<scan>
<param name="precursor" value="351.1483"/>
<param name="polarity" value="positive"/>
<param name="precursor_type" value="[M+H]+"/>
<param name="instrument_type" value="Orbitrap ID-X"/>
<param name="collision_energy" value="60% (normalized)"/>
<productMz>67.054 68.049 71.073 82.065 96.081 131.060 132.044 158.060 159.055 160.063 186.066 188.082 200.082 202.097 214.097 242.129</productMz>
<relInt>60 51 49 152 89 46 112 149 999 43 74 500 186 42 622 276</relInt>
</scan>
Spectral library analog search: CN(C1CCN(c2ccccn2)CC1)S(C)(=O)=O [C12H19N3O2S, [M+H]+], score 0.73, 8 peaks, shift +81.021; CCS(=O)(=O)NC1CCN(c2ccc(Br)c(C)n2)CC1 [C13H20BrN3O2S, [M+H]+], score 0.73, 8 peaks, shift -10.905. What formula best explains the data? C16H22N4O3S. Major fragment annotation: 214.097 C12H12N3O+, 188.082 C10H10N3O+, 159.055 C9H7N2O+. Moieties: sulfonamide; benzene ring; piperidine; pyrimidine. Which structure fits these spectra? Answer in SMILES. CN(C1CCCN(c2nc3ccccc3c(=O)n2C)C1)S(C)(=O)=O.
